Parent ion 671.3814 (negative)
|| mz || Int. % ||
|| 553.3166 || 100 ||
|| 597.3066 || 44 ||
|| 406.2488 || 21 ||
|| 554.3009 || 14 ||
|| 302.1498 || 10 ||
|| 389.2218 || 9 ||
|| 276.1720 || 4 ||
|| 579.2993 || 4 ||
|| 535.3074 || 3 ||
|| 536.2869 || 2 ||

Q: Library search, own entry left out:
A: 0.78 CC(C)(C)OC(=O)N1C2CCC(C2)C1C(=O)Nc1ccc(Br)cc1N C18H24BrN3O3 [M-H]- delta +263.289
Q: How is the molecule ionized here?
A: [M-H]-
Q: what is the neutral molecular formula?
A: C39H52N4O6
Q: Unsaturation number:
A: 16
Q: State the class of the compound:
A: Organic acids and derivatives > Peptidomimetics > Hybrid peptides
Q: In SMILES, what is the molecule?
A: CC(C)CC(NC(=O)C(Cc1ccccc1)CC(O)C(Cc1ccccc1)NC(=O)OC(C)(C)C)C(=O)NC(Cc1ccccc1)C(N)=O
Q: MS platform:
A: Orbitrap ID-X
Q: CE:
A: NCE 20%
